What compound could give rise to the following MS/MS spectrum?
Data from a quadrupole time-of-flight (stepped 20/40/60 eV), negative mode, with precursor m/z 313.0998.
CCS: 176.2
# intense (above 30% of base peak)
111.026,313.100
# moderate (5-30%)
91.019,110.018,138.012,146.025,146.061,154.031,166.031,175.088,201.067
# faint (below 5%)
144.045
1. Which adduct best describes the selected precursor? [M-H]-
2. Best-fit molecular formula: C17H15FN2O3
3. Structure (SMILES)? c1(F)cc(O)ccc1C(=O)NCC1CC(=O)Nc2ccccc21
4. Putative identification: 2-fluoro-4-hydroxy-N-[(2-oxo-1,2,3,4-tetrahydroquinolin-4-yl)methyl]benzamide
